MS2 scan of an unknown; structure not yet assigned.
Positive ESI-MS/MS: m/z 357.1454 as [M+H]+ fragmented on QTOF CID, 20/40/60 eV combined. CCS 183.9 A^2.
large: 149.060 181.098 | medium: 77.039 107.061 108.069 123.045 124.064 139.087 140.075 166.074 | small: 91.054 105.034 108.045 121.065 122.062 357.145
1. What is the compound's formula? C19H20N2O5
2. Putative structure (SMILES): O=C(C)Nc1ccc(OC)c(NC(=O)Cc2ccc3c(c2)OCCO3)c1
